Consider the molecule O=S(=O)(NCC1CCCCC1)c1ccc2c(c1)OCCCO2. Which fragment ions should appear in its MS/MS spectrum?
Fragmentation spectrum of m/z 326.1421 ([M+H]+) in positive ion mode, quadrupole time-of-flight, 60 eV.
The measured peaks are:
strong (>30%): 107.013 [C6H3O2+]
medium (5-30%): 77.039 [C6H5+] 79.019 [C5H3O+] 91.055 [C7H7+] 93.034 [C6H5O+] 121.029 [C7H5O2+] 149.060 [C9H9O2+]
weak (<5%): 79.055 [C6H7+] 93.071 [C7H9+] 103.055 [C8H7+] 122.036 [C7H6O2+]
